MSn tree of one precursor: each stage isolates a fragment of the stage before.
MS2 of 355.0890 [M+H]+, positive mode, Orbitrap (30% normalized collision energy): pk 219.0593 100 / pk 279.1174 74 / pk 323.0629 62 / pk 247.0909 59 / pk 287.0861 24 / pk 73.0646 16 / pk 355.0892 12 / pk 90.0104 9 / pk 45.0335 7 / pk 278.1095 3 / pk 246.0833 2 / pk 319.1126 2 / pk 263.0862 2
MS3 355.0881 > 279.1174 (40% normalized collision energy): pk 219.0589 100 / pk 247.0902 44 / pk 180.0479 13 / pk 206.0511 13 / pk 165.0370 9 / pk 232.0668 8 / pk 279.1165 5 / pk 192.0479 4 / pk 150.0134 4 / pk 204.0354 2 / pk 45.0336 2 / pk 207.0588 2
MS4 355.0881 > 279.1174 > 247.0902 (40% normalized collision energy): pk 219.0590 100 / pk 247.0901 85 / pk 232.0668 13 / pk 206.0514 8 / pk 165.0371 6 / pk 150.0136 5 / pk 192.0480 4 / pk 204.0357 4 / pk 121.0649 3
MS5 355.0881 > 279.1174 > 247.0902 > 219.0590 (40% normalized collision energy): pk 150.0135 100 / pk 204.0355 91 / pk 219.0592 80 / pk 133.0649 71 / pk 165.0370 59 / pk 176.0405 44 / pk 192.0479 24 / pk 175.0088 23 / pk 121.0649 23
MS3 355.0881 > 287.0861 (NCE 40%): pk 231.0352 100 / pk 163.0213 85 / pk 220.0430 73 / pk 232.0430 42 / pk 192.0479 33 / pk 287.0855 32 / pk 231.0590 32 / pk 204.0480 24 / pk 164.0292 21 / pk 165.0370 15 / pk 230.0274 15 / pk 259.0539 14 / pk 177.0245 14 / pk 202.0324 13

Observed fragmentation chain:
C16H20ClN2O3S+ -(C2HClO)-> C14H19N2O2S+ -(CH4O)-> C13H15N2OS+ -(C2H4)-> C11H11N2OS+
Q: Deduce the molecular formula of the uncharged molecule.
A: C16H19ClN2O3S
Q: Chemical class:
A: Phenol ethers / Anisoles
Q: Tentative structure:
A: COCCCN(C(=O)CCl)c1nc(-c2ccc(OC)cc2)cs1
